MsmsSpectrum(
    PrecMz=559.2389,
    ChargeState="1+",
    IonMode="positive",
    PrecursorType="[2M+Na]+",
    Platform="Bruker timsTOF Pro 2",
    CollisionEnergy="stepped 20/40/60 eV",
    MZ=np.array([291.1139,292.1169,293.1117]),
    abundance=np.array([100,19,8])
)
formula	C13H20N2O2S
fragments	291.1139 C13H20N2NaO2S+
